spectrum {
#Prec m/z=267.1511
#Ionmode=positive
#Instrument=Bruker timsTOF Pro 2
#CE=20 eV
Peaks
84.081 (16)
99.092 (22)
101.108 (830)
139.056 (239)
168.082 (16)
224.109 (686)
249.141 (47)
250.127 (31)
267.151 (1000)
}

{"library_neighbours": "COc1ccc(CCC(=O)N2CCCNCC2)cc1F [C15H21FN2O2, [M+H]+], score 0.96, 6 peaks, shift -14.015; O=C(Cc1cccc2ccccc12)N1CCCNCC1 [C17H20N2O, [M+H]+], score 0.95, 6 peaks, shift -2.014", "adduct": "[M+H]+", "formula": "C14H19FN2O2", "precursor_ion": "C14H20FN2O2+", "fragments": "249.141 C14H18FN2O+, 224.109 C12H15FNO2+, 139.056 C8H8FO+, 101.108 C5H13N2+", "neutral_losses": "H2O (water) to 249.141", "smiles": "COc1ccc(CC(=O)N2CCCNCC2)cc1F"}
